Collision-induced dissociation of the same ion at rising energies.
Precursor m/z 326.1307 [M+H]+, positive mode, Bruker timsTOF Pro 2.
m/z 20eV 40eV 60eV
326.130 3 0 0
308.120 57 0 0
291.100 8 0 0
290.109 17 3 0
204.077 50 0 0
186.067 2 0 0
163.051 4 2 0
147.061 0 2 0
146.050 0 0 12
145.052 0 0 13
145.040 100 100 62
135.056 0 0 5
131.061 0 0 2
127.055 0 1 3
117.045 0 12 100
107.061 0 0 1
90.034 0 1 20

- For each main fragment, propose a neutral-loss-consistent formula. 308.120 C18H15FN3O+; 290.109 C18H13FN3+; 204.077 C10H10N3O2+; 145.052 C9H7NO+
- Best-fit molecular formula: C18H16FN3O2
- Molecular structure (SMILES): O=C(c1cccc2[nH]cnc12)N1CC(O)CC1c1ccc(F)cc1
